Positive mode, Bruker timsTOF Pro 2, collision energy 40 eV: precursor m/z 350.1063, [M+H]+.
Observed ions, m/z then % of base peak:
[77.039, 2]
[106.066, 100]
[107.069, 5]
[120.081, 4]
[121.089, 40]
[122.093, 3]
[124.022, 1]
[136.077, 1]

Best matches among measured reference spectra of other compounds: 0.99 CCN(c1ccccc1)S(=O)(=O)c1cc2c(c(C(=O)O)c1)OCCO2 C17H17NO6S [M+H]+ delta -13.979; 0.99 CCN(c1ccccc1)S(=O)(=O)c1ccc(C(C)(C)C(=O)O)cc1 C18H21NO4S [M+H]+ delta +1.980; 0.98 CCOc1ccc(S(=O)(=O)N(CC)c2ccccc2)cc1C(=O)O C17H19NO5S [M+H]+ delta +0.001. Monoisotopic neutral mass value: 349.0984. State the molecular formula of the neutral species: C17H19NO5S. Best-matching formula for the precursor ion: C17H20NO5S+. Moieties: carboxylic acid; methoxy; aniline nitrogen; sulfonamide; benzene ring. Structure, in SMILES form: CCN(c1ccccc1)S(=O)(=O)c1cc(CC(=O)O)ccc1OC.
